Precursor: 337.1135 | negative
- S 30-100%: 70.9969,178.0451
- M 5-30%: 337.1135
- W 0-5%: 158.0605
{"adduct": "[M-H]-", "candidate_formulas": "C18H24ClO2P (+1.6 ppm), C18H18N4OS (+1.9 ppm), C8H22ClF2N6O2P (+2.8 ppm), C12H20F2N4O3S (-4.9 ppm); 70 CHNOPSFCl formulas within 10 ppm", "formula": "C18H18N4OS", "precursor_ion": "C18H17N4OS-", "fragments": "178.0451 C8H8N3S-, 158.0605 C10H8NO-", "groups": "amide; benzene ring; pyrazole; thiazole", "smiles": "Cc1nc(-c2cnn(C)c2)sc1C(=O)NC1(c2ccccc2)CC1", "instrument": "Bruker timsTOF Pro 2", "collision_energy": "stepped 20/40/60 eV", "ccs": "190.9"}
